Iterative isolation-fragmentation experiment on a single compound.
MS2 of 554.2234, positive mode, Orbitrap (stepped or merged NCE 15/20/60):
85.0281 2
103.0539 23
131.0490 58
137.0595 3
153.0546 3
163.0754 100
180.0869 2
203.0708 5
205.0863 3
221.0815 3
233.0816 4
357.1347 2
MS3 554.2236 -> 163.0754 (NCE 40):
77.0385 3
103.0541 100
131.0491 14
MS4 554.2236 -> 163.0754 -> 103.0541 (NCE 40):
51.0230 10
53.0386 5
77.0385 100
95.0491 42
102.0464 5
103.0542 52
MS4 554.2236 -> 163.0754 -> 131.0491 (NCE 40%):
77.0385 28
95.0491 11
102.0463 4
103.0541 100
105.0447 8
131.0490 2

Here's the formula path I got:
C26H36NO12+ -(C16H25NO10)-> C10H11O2+ -(C2H4O2)-> C8H7+
C26H36NO12+ -(C16H25NO10)-> C10H11O2+ -(CH4O)-> C9H7O+
1. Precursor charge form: [M+NH4]+
2. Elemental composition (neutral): C26H32O12
3. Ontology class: Lignans, neolignans and related compounds / Lignan glycosides
4. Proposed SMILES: COc1cc(C2OCC3C(c4ccc(OC5OC(CO)C(O)C(O)C5O)c(OC)c4)OCC23O)ccc1O
5. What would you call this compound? 8-Hydroxypinoresinol 4'-glucoside
6. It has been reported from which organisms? Valeriana prionophylla, Eucommia ulmoides
